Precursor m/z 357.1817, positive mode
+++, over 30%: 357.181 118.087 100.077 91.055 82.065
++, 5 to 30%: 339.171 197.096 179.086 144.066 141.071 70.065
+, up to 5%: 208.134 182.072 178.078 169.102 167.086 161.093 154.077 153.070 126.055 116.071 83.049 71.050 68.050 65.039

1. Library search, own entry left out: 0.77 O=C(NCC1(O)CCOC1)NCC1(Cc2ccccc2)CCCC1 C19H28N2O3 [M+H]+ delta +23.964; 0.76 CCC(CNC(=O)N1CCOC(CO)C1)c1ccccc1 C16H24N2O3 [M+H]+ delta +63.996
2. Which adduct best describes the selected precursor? [M+H]+
3. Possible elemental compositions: C16H31F2O2PS (-1.7 ppm), C17H31ClF2OS (-2.2 ppm), C20H24N2O4 (+2.3 ppm), C15H25ClN6O2 (+4.7 ppm), C16H26FN4O2P (-9.3 ppm); 58 CHNOPSFCl formulas within 10 ppm
4. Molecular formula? C20H24N2O4
5. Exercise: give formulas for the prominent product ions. 118.087 C5H12NO2+, 100.077 C5H10NO+, 91.055 C7H7+
6. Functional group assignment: alcohol, urea, benzene ring, pyrrolidine
7. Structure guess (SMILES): O=C(NCc1cccc(OCc2ccccc2)c1)N1CCC(O)(CO)C1
8. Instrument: Bruker timsTOF Pro 2
9. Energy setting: stepped 20/40/60 eV
10. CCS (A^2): 186.6
